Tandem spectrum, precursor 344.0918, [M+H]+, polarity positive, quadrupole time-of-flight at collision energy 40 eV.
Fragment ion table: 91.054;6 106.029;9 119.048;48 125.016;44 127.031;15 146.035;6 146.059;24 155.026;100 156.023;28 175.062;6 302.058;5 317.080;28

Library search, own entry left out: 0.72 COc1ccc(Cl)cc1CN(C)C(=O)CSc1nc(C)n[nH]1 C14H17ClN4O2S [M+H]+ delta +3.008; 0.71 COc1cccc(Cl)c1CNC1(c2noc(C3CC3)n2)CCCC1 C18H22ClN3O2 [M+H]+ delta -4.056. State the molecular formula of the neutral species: C16H14ClN5O2. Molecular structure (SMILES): COc1ccc(Cl)cc1CNC(=O)c1ccnc(-n2cncn2)c1. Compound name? N-[(5-chloro-2-methoxyphenyl)methyl]-2-(1H-1,2,4-triazol-1-yl)pyridine-4-carboxamide.
